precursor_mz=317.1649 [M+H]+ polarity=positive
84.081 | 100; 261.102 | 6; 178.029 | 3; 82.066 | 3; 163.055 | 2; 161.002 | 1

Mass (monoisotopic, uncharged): 316.1569. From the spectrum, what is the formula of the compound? C13H24N4O3S. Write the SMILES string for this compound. Cc1onc(N)c1S(=O)(=O)NC1CCN(C(C)(C)C)CC1. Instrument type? Bruker timsTOF Pro 2. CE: 40 eV. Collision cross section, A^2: 170.6.
